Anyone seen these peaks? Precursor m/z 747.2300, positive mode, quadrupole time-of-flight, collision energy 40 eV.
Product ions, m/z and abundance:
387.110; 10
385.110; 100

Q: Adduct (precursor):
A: [2M+Na]+
Q: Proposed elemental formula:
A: C20H18N4OS
